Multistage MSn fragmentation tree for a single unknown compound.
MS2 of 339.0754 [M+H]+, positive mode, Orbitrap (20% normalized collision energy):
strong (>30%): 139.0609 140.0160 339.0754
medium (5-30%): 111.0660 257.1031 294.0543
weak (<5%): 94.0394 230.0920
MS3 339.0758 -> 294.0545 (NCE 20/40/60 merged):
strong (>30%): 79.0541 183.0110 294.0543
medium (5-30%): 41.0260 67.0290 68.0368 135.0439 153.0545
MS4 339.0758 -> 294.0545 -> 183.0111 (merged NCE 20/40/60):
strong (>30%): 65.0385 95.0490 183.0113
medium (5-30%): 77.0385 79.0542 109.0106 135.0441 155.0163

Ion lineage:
C13H15N4O5S+ -(CH3NO)-> C12H12N3O4S+ -(C4H5N3O)-> C8H7O3S+
FORMULA: C13H14N4O5S
NAME: 4-{[1-(carbamoylmethyl)-1H-pyrazol-4-yl]sulfamoyl}-2-methylbenzoic acid
SMILES: Cc1cc(S(=O)(=O)Nc2cnn(CC(N)=O)c2)ccc1C(=O)O
